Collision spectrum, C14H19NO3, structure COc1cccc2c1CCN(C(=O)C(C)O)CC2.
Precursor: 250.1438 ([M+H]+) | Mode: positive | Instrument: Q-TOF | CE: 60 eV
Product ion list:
160.077:28 146.061:28 144.082:26 144.058:25 131.050:52 128.062:42 127.055:49 117.070:34 116.062:36 115.055:84 103.055:41 91.055:100
